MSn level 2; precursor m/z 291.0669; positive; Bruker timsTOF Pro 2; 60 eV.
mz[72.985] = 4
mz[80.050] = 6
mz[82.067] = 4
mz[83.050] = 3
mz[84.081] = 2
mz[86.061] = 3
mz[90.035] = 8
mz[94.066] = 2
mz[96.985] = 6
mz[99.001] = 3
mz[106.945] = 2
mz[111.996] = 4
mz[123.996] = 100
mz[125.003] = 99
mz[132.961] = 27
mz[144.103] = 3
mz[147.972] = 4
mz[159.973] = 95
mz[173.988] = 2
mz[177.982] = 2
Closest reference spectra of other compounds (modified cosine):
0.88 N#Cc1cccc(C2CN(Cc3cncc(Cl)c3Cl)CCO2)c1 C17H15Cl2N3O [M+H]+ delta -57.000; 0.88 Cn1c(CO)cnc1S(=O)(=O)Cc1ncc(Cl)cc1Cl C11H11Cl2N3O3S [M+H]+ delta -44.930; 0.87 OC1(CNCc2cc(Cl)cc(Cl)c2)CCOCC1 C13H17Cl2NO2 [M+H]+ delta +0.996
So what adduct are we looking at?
[M+H]+
So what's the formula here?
C12H16Cl2N2O2
What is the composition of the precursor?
C12H17Cl2N2O2+
Structural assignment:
COC1CC(CO)N(Cc2ncc(Cl)cc2Cl)C1
